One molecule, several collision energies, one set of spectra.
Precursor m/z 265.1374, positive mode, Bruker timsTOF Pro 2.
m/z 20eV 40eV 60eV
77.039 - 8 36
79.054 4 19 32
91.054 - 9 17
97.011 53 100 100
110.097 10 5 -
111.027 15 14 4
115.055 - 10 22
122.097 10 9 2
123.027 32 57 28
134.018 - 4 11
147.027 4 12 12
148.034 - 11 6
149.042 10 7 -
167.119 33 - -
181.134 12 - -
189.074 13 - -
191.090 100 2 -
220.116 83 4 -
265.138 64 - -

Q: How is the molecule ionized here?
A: [M+H]+
Q: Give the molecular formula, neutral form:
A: C14H20N2OS
Q: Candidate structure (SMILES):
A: NC(=O)CN1CCCCCC1C=Cc1cccs1
